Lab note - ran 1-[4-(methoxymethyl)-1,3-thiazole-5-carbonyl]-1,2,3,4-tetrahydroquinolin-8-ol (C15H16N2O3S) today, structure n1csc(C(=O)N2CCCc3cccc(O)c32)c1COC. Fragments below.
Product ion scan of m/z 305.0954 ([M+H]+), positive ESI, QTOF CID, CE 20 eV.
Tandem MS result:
MAJOR	273.0702 [C14H13N2O2S+], 156.0122 [C6H6NO2S+]
MODERATE	245.0386 [C12H9N2O2S+], 229.0798 [C13H13N2S+], 126.0016 [C5H4NOS+]
MINOR	255.0594 [C14H11N2OS+], 98.0063 [C4H4NS+]
